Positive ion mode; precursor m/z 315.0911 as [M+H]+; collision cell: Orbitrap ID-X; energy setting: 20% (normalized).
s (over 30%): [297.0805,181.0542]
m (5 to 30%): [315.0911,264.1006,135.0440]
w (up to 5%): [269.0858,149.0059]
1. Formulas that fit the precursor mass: C15H14N4O2S (+0.2 ppm), C13H16FN2O4P (+2.1 ppm), C12H18ClF3N2S (+2.2 ppm); 29 CHNOPSFCl formulas within 5 ppm
2. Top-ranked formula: C15H14N4O2S
3. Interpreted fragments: 297.0805 C15H13N4OS+; 181.0542 C7H9N4S+; 135.0440 C8H7O2+
4. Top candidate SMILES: Cc1cc(C)n2nc(SCc3ccccc3C(=O)O)nc2n1
